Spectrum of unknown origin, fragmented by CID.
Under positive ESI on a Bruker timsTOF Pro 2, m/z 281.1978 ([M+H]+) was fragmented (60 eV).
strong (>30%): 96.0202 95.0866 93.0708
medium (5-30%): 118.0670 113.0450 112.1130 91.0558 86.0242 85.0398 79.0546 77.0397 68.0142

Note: [M+H]+ assumed; M = 281.1978 - 1.0073 = 280.1905 Da.
Note: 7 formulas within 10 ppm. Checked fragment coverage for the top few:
C11H25FN4O3 -1.9 ppm, 12%
C14H24N4O2 +2.1 ppm, 98%
C12H29N2O3P -3.8 ppm, 3%
C9H25ClN8 +5.2 ppm, 32%
C11H28N4O2S -9.9 ppm, 3%
The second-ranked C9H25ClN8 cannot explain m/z 68.0142, whereas C14H24N4O2 assigns it as C3H2NO+.
Formula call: C14H24N4O2 | +2.1 ppm | RDBE 5
Fragment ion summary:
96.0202 C3H2N3O+, loss of C11H23NO
95.0866 C7H11+, loss of C7H14N4O2
93.0708 C7H9+, loss of C7H16N4O2
91.0558 C7H7+, loss of C7H18N4O2
77.0397 C6H5+, loss of C8H20N4O2
Q: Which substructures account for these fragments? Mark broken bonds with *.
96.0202 *C(=O)c1cn(*)nn1
95.0866 *CC(*)C1CCCC1
93.0708 *CC(*)C1CCCC1
Hit: 1-tert-butyl-N-(1-cyclopentyl-2-hydroxyethyl)-1H-1,2,3-triazole-4-carboxamide, C14H24N4O2, CC(C)(C)n1cc(C(=O)NC(CO)C2CCCC2)nn1
